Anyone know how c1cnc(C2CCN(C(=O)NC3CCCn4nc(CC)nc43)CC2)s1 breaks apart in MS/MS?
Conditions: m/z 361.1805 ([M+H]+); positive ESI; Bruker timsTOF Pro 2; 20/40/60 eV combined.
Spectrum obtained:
68.050   2.9% <C4H6N+>
83.061   3.1% <C4H7N2+>
124.022   3.6% <C6H6NS+>
136.022   2.7% <C7H6NS+>
137.030   4.5% <C7H7NS+>
150.103   65.5% <C8H12N3+>
152.053   17.0% <C8H10NS+>
167.064   2.5% <C8H11N2S+>
169.080   49.2% <C8H13N2S+>
193.109   100.0% <C9H13N4O+>
195.059   9.8% <C9H11N2OS+>
361.181   11.5% <C17H25N6OS+>
